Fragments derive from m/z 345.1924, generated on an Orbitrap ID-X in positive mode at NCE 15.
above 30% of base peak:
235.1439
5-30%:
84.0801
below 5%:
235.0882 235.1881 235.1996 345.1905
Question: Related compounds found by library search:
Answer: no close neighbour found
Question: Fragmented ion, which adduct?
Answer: [M+H]+
Question: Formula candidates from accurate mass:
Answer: C17H32Cl2F2 (+0.6 ppm), C18H24N4O3 (+0.8 ppm), C15H25FN4O4 (-2.5 ppm), C10H28N6O5S (+2.7 ppm); 22 CHNOPSFCl formulas within 5 ppm
Question: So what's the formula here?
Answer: C18H24N4O3
Question: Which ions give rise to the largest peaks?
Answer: 235.1439 C13H19N2O2+, 84.0801 C5H10N+
Question: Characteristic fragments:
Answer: 84.0801 = tetrahydropyridinium (piperidine type)
Question: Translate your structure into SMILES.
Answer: n1nc(OC2CCCN(C(=O)CCc3c(C)noc3C)C2)ccc1C
